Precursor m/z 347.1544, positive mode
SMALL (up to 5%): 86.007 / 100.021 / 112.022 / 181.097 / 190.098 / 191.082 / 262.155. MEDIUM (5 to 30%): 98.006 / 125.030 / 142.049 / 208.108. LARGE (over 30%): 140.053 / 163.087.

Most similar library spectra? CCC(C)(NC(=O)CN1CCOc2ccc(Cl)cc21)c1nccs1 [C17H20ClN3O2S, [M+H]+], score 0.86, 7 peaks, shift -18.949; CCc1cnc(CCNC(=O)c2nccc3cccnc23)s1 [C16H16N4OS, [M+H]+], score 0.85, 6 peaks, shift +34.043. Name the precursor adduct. [M+H]+. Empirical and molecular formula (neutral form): C17H22N4O2S. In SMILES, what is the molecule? CCC(C)(NC(=O)c1cc(N2CCOCC2)ccn1)c1nccs1. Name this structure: 4-(morpholin-4-yl)-N-[2-(1,3-thiazol-2-yl)butan-2-yl]pyridine-2-carboxamide. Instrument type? Bruker timsTOF Pro 2. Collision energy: 40 eV. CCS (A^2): 184.2.
